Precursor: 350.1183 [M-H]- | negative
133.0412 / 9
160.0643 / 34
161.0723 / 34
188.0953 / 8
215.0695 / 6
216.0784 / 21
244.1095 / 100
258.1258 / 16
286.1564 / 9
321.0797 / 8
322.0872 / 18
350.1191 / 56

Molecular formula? C16H21N3O4S
Formula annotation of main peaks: 322.0872 C14H16N3O4S-, 244.1095 C13H14N3O2-, 216.0784 C11H10N3O2-, 161.0723 C9H9N2O-, 160.0643 C9H8N2O-
In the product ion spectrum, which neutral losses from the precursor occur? C2H4 (ethylene) to 322.0872
Assigned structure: CCn1c(=O)[nH]c2ccc(C(=O)N3CC(C)S(=O)(=O)C(C)C3)cc21
Compound: 4-(3-ethyl-2-oxo-2,3-dihydro-1H-1,3-benzodiazole-5-carbonyl)-2,6-dimethyl-1lambda6-thiomorpholine-1,1-dione
Instrument: Bruker timsTOF Pro 2
Collision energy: 40 eV
CCS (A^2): 185.7
